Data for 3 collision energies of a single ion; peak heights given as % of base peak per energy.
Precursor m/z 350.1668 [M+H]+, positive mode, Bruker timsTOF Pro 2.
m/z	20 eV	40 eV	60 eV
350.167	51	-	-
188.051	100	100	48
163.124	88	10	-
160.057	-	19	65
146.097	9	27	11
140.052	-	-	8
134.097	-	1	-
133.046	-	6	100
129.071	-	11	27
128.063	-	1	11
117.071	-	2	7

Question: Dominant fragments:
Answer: 188.051 C11H7FNO+; 160.057 C10H7FN+
Question: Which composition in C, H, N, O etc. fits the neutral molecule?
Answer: C21H20FN3O
Question: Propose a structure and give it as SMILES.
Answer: NC1CN(C(=O)c2c[nH]cc2-c2ccc(F)cc2)CC1c1ccccc1
